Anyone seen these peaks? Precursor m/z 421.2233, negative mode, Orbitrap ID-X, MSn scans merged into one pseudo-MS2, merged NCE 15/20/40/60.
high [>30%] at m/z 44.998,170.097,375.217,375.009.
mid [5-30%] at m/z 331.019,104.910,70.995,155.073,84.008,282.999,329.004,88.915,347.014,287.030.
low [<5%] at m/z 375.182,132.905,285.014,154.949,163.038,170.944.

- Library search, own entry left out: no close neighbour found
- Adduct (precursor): [M+HCOO]-
- State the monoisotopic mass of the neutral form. 376.2263
- What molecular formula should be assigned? C23H28N4O
- Formula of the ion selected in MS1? C24H29N4O3-
- Major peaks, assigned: 375.217 C23H27N4O-, 170.097 C12H12N-, 155.073 C11H9N-
- Propose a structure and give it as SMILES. CCc1cccc2c(C3CCN(c4ncccc4C(=O)N(C)C)CC3)c[nH]c12
